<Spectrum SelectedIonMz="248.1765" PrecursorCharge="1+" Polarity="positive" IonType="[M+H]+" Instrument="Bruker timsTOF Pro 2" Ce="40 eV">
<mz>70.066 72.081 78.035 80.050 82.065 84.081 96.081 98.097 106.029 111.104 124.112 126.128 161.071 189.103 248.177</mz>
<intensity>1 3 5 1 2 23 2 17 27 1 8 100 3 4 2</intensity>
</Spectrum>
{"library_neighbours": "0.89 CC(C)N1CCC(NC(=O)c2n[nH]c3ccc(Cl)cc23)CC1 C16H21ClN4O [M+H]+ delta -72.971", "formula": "C14H21N3O", "diagnostic_ions": "84.081 = tetrahydropyridinium (piperidine type)", "smiles": "CCCN1CCC(NC(=O)c2ccncc2)CC1"}
